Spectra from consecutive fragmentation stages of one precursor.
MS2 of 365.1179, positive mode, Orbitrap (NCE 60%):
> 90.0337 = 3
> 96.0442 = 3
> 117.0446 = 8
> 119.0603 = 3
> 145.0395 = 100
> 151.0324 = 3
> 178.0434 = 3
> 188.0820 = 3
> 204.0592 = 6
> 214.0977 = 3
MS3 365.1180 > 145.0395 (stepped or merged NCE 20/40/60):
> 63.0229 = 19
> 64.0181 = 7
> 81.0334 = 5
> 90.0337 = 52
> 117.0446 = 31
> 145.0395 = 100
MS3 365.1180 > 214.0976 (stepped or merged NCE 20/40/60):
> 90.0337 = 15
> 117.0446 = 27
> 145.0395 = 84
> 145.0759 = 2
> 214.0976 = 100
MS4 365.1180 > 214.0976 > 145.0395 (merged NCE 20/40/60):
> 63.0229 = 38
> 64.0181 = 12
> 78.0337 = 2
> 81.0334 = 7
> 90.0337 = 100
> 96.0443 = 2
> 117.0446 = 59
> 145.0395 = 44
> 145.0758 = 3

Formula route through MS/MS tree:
C18H17N6OS+ -(C10H12N4S)-> C8H5N2O+
C18H17N6OS+ -(C6H5N3S)-> C12H12N3O+ -(C4H7N)-> C8H5N2O+
Question: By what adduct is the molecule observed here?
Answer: [M+H]+
Question: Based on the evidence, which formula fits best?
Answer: C18H16N6OS
Question: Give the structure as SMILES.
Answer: O=C(c1cnc2ccccn12)N1CCN(c2ncnc3ccsc23)CC1
